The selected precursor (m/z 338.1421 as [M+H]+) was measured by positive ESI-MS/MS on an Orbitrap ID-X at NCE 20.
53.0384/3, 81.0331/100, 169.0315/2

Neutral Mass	337.1348
Formula	C17H23NO4S
Rdbe	7
Groups	sulfonamide, benzene ring, furan
Name	[(2-butoxy-4,5-dimethylphenyl)sulfonyl](2-furylmethyl)amine
Smiles	Cc1cc(S(=O)(=O)NCc2ccco2)c(OCCCC)cc1C
